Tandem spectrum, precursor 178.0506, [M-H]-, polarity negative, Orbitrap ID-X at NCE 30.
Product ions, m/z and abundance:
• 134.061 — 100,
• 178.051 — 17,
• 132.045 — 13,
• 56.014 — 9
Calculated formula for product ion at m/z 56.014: C2H2NO-. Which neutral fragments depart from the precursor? CO2 (carbon dioxide) to 134.061; CH2O2 (formic acid (or H2O + CO)) to 132.045. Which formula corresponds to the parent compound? C9H9NO3. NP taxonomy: Amino acids and Peptides / Small peptides / Aminoacids. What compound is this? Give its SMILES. O=C(O)CNC(=O)c1ccccc1. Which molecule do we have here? Hippuric acid.
